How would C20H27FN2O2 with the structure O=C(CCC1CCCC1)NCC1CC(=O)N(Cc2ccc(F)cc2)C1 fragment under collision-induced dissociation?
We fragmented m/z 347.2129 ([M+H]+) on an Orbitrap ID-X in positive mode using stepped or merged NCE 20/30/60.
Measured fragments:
strong (>30%): 109.044 [C7H6F+] 223.124 [C12H16FN2O+]
medium (5-30%): 347.213 [C20H28FN2O2+] 79.054 [C6H7+]
weak (<5%): 107.085 [C8H11+] 55.054 [C4H7+]
